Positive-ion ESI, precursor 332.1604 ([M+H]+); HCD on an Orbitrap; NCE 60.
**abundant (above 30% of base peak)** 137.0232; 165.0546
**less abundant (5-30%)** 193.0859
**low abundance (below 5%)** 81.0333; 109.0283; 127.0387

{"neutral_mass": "331.1532", "candidate_formulas": "C17H21N3O4 (-0.2 ppm), C15H23F2N3OS (+0.4 ppm), C12H21F4N3O3 (+3.7 ppm); 20 CHNOPSFCl formulas within 5 ppm", "formula": "C17H21N3O4", "smiles": "CCOc1ccc(C(=O)NCCn2ncccc2=O)cc1OCC"}
